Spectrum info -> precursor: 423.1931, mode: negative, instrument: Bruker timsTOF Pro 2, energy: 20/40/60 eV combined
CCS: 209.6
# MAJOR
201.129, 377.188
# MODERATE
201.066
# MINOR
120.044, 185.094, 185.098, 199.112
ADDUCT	[M+HCOO]-
PRECURSOR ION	C24H27N2O5-
FORMULA	C23H26N2O3
GROUPS	amide, benzene ring
SMILES	CC(C)c1ccc2c(c1)C1(CCO2)CC1C(=O)NCc1ccc(C(N)=O)cc1
